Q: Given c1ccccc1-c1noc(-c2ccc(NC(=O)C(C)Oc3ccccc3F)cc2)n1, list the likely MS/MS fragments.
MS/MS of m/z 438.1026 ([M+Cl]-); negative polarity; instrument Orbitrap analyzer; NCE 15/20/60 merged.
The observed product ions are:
moz=41.998 rel=9 label=CNO-
moz=111.024 rel=83
moz=227.061 rel=4
moz=237.066 rel=5
moz=330.105 rel=5
moz=354.125 rel=14 label=C22H16N3O2-
moz=402.126 rel=100 label=C23H17FN3O3-
